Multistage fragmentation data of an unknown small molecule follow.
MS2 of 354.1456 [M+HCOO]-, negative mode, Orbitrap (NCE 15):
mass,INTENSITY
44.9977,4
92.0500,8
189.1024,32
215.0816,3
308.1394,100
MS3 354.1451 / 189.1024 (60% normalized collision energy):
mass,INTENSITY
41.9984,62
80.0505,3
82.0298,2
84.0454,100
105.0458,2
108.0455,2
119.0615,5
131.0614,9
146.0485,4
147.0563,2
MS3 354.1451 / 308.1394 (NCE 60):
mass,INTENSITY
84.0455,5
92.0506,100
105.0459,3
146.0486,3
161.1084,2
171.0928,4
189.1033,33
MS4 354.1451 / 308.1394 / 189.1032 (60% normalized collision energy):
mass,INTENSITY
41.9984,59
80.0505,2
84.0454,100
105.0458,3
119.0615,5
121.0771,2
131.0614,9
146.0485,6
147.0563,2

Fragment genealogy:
C19H20N3O4-, minus C8H7NO3 gives C11H13N2O-
C19H20N3O4-, minus CH2O2 gives C18H18N3O2-, minus C7H5NO gives C11H13N2O-
Formula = C18H19N3O2
Smiles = Cc1ccc(NC(=O)Nc2ccccc2)cc1N1CCCC1=O
